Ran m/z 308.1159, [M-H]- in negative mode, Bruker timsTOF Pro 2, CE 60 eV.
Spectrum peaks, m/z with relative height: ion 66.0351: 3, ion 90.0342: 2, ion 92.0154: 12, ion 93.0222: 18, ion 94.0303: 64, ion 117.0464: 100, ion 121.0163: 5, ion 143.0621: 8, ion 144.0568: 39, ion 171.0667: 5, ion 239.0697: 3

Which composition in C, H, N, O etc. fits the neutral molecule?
C16H15N5O2
Any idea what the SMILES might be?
c1cc(C(C)NC(=O)c2cccnc2O)ccc1-n1cncn1
